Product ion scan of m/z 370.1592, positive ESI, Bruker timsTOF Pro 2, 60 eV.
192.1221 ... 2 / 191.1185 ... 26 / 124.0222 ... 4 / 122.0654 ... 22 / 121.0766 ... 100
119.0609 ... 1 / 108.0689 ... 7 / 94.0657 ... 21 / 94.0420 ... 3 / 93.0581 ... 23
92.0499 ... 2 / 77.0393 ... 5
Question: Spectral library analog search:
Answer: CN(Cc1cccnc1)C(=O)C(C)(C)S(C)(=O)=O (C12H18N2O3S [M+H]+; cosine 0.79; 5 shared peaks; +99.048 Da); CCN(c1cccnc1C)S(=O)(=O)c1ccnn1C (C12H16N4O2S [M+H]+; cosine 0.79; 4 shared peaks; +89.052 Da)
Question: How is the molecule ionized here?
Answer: [M+H]+
Question: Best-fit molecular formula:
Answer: C20H23N3O2S
Question: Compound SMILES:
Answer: N(CC(=O)N1CCSc2ccccc21)c1ccc(NC(=O)C(C)C)cc1
